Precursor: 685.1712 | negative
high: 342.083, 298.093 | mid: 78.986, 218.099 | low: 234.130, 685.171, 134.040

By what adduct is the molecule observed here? [2M-H]-. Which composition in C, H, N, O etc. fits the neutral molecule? C15H18FNO5S. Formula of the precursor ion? C30H35F2N2O10S2-. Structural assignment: N(Cc1cc(F)ccc1CS(C)(=O)=O)C(=O)C1(C(=O)O)CCC1. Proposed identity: 1-({[5-fluoro-2-(methanesulfonylmethyl)phenyl]methyl}carbamoyl)cyclobutane-1-carboxylic acid. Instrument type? Bruker timsTOF Pro 2. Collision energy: stepped 20/40/60 eV. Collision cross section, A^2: 241.5.
